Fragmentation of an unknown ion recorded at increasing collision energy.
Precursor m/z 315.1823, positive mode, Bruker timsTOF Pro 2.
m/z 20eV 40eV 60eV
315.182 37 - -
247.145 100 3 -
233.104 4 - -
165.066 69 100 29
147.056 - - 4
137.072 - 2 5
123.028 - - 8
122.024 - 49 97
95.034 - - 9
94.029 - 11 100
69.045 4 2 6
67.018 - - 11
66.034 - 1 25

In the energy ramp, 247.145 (C14H19N2O2+) starts as the base peak and 94.029 (C5H4NO+) ends as it.
{"adduct": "[M+H]+", "fragments": "247.145 C14H19N2O2+; 165.066 C8H9N2O2+; 122.024 C6H4NO2+; 94.029 C5H4NO+; 66.034 C4H4N+", "formula": "C17H22N4O2", "smiles": "n1ccn(CCNC(=O)c2ccnc(OC3CCCCC3)c2)c1"}
